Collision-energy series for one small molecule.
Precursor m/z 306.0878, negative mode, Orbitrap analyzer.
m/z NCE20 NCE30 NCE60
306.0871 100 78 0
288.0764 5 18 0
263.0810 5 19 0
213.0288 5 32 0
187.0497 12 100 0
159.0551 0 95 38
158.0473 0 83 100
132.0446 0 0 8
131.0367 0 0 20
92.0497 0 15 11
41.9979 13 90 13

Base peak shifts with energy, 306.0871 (C17H12N3O3-) first, then 158.0473 (C9H6N2O-) at the top of the ramp.
1. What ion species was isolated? [M-H]-
2. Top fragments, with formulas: 288.0764 C17H10N3O2-, 263.0810 C16H11N2O2-, 213.0288 C11H5N2O3-, 187.0497 C10H7N2O2-, 159.0551 C9H7N2O-, 158.0473 C9H6N2O-, 92.0497 C6H6N-, 41.9979 CNO-
3. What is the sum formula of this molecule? C17H13N3O3
4. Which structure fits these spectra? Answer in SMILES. Nc1nc2cc3c(cc2cc1C(=O)Nc1ccccc1)OCO3
